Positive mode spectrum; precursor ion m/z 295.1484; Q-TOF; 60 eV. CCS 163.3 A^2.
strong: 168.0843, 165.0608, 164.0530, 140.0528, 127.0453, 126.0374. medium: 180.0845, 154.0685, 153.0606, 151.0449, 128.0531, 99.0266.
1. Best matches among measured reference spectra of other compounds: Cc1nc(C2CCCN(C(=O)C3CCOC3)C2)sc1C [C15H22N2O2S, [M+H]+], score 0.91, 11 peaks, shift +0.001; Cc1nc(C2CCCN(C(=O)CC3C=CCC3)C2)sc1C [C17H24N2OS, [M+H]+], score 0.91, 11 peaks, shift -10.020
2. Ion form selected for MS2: [M+H]+
3. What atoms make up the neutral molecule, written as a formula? C15H22N2O2S
4. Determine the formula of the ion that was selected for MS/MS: C15H23N2O2S+
5. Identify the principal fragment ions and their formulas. 168.0843 C9H14NS+; 164.0530 C9H10NS+; 140.0528 C7H10NS+; 127.0453 C6H9NS+; 126.0374 C6H8NS+
6. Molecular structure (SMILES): CCc1csc(C2CCCN(C(=O)C3CCOC3)C2)n1
7. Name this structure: 3-(4-ethyl-1,3-thiazol-2-yl)-1-(oxolane-3-carbonyl)piperidine
